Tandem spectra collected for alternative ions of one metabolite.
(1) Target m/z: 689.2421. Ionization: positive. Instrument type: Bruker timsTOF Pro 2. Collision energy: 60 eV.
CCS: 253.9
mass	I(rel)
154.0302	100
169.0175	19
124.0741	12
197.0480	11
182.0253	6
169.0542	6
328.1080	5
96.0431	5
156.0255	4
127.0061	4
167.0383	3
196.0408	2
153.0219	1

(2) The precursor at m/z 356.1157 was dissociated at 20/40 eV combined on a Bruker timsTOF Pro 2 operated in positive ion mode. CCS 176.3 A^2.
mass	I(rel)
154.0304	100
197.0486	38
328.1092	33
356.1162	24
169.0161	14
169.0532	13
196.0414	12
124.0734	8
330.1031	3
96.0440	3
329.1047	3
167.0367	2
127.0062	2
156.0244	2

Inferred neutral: 333.1264 from 689.2421 as [2M+Na]+; 333.1265 from 356.1157 as [M+Na]+
Q: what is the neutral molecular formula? C15H19N5O2S. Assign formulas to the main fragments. from the [2M+Na]+ precursor, 197.0480 C7H9N4OS+, 182.0253 C6H9NNaO2S+, 169.0175 C5H5N4OS+, 154.0302 C5H9NNaOS+, 124.0741 C5H11NNaO+. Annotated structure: Cc1ccccc1-n1nnnc1SCC(=O)NCC1CCCO1. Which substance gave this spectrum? 2-{[1-(2-methylphenyl)-1H-1,2,3,4-tetrazol-5-yl]sulfanyl}-N-[(oxolan-2-yl)methyl]acetamide.
